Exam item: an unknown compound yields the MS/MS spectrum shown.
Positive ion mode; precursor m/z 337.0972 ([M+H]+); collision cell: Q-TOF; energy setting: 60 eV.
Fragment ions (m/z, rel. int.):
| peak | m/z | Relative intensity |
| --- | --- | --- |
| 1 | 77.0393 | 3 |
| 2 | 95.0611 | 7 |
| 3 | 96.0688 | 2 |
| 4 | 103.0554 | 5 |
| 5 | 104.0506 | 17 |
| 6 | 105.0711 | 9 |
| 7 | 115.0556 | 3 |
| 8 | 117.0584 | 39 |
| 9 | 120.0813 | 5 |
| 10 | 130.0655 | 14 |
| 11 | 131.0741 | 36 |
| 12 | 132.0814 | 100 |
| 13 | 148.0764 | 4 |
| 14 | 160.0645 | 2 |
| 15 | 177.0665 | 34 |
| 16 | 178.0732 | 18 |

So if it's [M+H]+, the molecule itself is 337.0972 - 1.0073 = 336.0899 Da.
Considering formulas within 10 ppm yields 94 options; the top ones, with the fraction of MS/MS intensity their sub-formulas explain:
C22H12N2O2 +0.1 ppm, 100%
C15H12N8S -1.9 ppm, 100%
C14H16N4O4S +2.1 ppm, 100%
On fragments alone C14H16N4O4S and C22H12N2O2 are a draw. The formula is C14H16N4O4S (+2.1 ppm, RDBE 9).
Product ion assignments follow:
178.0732 C9H10N2O2+, loss of C5H7N2O2S
177.0665 C9H9N2O2+, loss of C5H8N2O2S
132.0814 C9H10N+, loss of C5H7N3O4S
131.0741 C9H9N+, loss of C5H8N3O4S
130.0655 C9H8N+, loss of C5H9N3O4S
117.0584 C8H7N+, loss of C6H10N3O4S
104.0506 C7H6N+, loss of C7H11N3O4S
Which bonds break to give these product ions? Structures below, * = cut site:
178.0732 *N1CCCc2ccc([N+](=O)[O-])cc21
177.0665 *N1CCCc2ccc([N+](=O)[O-])cc21
132.0814 *c1ccc2c(c1)N(*)CCC2
131.0741 *c1ccc2c(c1)N(*)CCC2
The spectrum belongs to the C14H16N4O4S compound Cc1nc(S(=O)(=O)N2CCCc3ccc([N+](=O)[O-])cc32)cn1C.
